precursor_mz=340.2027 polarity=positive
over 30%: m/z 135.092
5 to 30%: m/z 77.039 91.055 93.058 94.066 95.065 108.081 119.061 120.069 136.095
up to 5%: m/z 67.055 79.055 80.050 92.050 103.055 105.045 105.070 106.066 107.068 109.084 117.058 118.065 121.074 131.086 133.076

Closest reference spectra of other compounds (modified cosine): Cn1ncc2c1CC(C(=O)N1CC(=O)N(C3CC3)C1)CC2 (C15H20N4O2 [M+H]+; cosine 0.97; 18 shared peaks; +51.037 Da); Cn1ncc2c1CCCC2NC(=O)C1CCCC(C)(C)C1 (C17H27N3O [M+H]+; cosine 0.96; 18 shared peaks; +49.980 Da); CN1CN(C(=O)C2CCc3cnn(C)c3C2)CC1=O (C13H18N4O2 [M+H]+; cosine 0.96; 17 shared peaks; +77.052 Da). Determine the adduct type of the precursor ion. [M+H]+. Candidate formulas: C20H25N3O2 (+2.2 ppm), C15H25F4N3O (+6.0 ppm), C17H29N3O2S (-7.7 ppm); 29 CHNOPSFCl formulas within 10 ppm. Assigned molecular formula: C20H25N3O2. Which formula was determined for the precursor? C20H26N3O2+. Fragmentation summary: 135.092 C8H11N2+, 120.069 C7H8N2+, 119.061 C7H7N2+, 108.081 C7H10N+, 94.066 C6H8N+, 93.058 C6H7N+, 91.055 C7H7+, 77.039 C6H5+. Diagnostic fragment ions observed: 77.039 = phenyl. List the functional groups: amide; benzene ring; pyrazole. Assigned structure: O=C(NC1CCCc2c1cnn2C)C1(c2ccccc2)CCOCC1. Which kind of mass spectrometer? Bruker timsTOF Pro 2. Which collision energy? 60 eV. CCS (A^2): 185.2.
